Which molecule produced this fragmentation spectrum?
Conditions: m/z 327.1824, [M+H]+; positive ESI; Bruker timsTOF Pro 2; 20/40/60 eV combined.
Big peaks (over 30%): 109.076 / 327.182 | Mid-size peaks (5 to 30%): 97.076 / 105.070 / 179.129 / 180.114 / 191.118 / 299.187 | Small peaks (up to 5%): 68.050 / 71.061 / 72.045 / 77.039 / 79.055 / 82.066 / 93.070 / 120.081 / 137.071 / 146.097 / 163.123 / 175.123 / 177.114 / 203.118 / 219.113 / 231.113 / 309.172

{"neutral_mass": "326.1743", "formula": "C18H22N4O2", "rdbe": "10", "smiles": "Cc1cccc(C2C(=O)NCCN2C(=O)Cn2nc(C)cc2C)c1"}
